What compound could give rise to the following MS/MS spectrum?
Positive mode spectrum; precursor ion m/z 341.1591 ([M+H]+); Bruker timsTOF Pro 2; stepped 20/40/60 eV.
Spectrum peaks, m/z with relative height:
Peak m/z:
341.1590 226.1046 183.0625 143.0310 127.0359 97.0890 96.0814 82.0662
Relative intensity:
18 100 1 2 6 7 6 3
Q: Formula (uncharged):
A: C16H19F3N4O
Q: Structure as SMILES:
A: FCCn1ncnc1CN1CCC(Oc2ccc(F)cc2F)CC1
